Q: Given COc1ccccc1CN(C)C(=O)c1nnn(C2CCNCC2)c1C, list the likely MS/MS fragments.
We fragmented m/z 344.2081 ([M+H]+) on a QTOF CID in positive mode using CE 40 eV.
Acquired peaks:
(91.055, 100), (121.065, 76), (93.070, 13), (165.056, 2)
CCS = 182.4
